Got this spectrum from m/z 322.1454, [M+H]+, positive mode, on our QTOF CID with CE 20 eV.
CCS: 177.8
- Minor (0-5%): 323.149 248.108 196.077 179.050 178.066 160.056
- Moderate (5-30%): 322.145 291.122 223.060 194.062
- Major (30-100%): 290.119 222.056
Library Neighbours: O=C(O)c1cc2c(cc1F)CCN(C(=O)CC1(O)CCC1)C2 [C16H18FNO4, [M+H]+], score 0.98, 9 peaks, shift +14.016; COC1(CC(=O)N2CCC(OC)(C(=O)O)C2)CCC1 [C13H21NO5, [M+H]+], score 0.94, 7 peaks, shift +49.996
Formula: C17H20FNO4
Fragments: 290.119 C16H17FNO3+; 222.056 C11H9FNO3+; 194.062 C10H9FNO2+
Smiles: C(C(=O)N1CCc2cc(F)c(C(=O)O)cc2C1)C1(OC)CCC1
